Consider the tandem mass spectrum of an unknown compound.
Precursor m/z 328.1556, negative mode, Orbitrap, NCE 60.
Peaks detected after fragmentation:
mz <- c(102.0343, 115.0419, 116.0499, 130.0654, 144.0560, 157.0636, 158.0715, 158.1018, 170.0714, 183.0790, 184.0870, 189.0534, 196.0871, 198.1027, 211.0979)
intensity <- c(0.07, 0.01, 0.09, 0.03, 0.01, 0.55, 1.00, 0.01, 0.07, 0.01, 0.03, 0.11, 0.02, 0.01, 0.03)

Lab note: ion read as [M-H]-, so M = 328.1556 + 1.0073 = 329.1629 Da.
Formula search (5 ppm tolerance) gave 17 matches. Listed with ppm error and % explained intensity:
C12H23N7O2S -1.6 ppm, 90%
C12H20F5N5 -3.1 ppm, 28%
C20H19N5 -3.6 ppm, 94%
C13H24N5O3P +3.6 ppm, 90%
C14H23F4NO3 +4.5 ppm, 90%
The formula C20H19N5 best accounts for the observed fragments, at -3.6 ppm and RDBE 14.
Reading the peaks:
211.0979 C12H11N4-, loss of C8H7N
184.0870 C11H10N3-, loss of C9H8N2
170.0714 C10H8N3-, loss of C10H10N2
158.0715 C9H8N3-, loss of C11H10N2
157.0636 C9H7N3-, loss of C11H11N2
116.0499 C8H6N-, loss of C12H12N4
102.0343 C7H4N-, loss of C13H14N4
Which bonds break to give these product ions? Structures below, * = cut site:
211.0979 *N1CCCC1c1nc(-c2ccccc2)n[nH]1
184.0870 *CCC(*)c1nc(-c2ccccc2)n[nH]1
170.0714 *CC(*)c1nc(-c2ccccc2)n[nH]1
158.0715 *C(*)c1nc(-c2ccccc2)n[nH]1
Everything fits N#Cc1ccc(CN2CCCC2c2nc(-c3ccccc3)n[nH]2)cc1, a C20H19N5 molecule.
